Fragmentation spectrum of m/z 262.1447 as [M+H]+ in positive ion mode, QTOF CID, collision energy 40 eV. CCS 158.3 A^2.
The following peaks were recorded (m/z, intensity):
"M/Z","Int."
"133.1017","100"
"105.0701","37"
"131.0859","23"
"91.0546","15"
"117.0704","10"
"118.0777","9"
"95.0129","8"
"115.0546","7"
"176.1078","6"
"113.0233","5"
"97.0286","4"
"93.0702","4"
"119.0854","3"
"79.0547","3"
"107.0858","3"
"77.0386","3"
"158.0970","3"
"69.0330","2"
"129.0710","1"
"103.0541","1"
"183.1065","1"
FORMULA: C15H19NO3
SMILES: Cc1ccc(CCNC(=O)C2(C(=O)O)CC2)c(C)c1
